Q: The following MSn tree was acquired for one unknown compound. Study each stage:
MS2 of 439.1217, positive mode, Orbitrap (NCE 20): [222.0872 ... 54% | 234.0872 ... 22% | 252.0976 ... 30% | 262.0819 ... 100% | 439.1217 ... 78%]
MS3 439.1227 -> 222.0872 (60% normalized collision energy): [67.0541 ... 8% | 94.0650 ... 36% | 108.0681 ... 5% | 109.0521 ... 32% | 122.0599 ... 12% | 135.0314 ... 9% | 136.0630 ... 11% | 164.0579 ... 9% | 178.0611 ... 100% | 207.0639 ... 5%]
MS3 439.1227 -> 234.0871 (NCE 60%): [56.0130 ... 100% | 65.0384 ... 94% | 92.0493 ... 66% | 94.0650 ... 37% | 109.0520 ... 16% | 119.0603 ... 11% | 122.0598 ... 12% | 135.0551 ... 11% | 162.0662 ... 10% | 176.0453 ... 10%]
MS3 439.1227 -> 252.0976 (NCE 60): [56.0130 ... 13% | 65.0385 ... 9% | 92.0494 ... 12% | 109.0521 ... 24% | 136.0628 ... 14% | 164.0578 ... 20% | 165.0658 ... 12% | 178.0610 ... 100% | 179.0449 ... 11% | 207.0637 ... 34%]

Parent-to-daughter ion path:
C19H18F3N4O5+ -(C9H6F3NO2)-> C10H12N3O3+
C19H18F3N4O5+ -(C8H6F3NO2)-> C11H12N3O3+
Question: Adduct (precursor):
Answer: [M+H]+
Question: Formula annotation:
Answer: C19H17F3N4O5
Question: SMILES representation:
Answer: c12ncc(C)c(OC)c1c(=O)n(CC(=O)Nc1ccc(OC(F)(F)F)cc1)c(=O)n2C
